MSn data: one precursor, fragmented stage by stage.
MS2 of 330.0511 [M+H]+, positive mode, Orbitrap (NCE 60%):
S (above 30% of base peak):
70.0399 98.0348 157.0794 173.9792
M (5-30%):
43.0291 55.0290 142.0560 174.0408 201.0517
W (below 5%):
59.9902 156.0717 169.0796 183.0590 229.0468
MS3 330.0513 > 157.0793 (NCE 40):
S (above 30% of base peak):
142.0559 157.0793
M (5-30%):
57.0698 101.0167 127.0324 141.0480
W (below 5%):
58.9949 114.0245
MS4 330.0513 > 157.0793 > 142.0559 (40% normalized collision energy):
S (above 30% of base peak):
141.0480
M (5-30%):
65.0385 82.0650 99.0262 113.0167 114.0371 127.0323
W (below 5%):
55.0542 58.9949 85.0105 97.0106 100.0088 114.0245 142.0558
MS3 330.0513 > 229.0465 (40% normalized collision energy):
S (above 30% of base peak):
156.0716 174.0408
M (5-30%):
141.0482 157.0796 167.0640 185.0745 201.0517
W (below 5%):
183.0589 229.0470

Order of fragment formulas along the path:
C11H16N5OS3+ -(C4H3N3OS2)-> C7H13N2S+ -(CH3)-> C6H10N2S+
C11H16N5OS3+ -(C2H3N3S)-> C9H13N2OS2+
{"formula": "C11H15N5OS3", "smiles": "CC(C)(C)c1csc(NC(=O)CSc2nnc(N)s2)n1", "name": "2-[(5-amino-1,3,4-thiadiazol-2-yl)sulfanyl]-N-(4-tert-butyl-1,3-thiazol-2-yl)acetamide"}
